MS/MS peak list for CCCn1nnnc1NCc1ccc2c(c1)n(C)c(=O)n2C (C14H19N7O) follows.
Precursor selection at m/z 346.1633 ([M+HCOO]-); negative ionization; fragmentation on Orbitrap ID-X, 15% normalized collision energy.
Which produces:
300.157 = 1000
44.998 = 235
42.009 = 83
